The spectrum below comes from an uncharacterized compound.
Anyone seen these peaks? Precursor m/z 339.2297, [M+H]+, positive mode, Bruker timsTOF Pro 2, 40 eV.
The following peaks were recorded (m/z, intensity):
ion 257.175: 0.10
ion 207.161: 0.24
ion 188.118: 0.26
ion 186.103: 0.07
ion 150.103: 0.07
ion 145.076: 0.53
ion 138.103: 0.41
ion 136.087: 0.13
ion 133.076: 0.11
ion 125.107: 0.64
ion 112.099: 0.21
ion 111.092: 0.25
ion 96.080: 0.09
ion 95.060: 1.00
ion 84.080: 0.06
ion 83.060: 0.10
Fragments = 145.076 C9H9N2+; 125.107 C7H13N2+; 95.060 C5H7N2+
Formula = C19H26N6
Smiles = Cn1ccnc1CN1CCCN(Cc2nc3ccccc3n2C)CC1
